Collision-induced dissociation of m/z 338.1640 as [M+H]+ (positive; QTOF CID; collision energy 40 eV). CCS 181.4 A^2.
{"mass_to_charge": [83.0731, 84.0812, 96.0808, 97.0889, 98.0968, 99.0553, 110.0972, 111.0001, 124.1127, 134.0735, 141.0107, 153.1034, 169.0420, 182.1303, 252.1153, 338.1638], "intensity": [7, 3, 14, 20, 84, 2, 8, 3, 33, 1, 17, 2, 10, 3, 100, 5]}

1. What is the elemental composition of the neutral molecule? C17H24ClN3O2
2. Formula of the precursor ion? C17H25ClN3O2+
3. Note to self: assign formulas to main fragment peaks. 252.1153 C14H19ClNO+, 141.0107 C7H6ClO+, 124.1127 C8H14N+, 98.0968 C6H12N+, 97.0889 C6H11N+
4. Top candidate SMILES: O=C1NCCN1C1CCCN(CCCOc2cccc(Cl)c2)C1
5. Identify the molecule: 1-{1-[3-(3-chlorophenoxy)propyl]piperidin-3-yl}imidazolidin-2-one
